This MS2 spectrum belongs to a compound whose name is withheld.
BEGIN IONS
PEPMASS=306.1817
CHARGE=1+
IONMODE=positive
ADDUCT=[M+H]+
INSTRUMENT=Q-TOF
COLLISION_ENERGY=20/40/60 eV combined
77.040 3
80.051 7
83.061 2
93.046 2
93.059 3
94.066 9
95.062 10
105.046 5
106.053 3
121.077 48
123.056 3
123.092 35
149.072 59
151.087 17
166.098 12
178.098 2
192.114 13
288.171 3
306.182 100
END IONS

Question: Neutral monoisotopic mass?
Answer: 305.1739
Question: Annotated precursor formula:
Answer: C16H24N3O3+
Question: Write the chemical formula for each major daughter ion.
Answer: 192.114 C10H14N3O+, 166.098 C8H12N3O+, 151.087 C8H11N2O+, 149.072 C8H9N2O+, 123.092 C7H11N2+, 121.077 C7H9N2+, 95.062 C5H7N2+, 94.066 C6H8N+
Question: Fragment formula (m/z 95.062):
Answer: C5H7N2+
Question: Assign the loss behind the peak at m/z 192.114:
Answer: C6H10O2
Question: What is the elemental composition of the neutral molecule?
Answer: C16H23N3O3
Question: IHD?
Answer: 7
Question: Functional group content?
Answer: amide; alcohol; pyrazole
Question: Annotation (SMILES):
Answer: Cn1ncc(C2CC2)c1C(=O)NC1CC(O)C12CCOCC2
